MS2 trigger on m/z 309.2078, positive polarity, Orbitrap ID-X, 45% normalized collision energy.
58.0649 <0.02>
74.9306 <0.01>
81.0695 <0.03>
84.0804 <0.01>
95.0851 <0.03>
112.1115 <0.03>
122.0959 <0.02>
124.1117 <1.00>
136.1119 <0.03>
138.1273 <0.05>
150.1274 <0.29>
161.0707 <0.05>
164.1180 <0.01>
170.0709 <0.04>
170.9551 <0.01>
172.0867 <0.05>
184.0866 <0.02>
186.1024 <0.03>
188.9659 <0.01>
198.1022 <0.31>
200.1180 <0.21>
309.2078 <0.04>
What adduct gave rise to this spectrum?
[M+H]+
MONOISOTOPIC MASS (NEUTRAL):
308.2001
What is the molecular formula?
C19H24N4
Any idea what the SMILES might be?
C1(N2CC3CCCC3C2)CN(c2nc3c(cc2C#N)CCC3)C1
